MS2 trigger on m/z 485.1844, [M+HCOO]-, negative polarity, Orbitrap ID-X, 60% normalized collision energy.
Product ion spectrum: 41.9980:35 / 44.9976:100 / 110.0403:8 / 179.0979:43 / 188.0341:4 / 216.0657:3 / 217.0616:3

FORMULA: C23H25FN4O4
GROUPS: lactam, aniline nitrogen, urea, benzene ring, piperazine, aryl fluoride
SMILES: O=C(NC1CC(=O)N(c2ccc3c(c2)OCCO3)C1)N1CCN(c2ccc(F)cc2)CC1
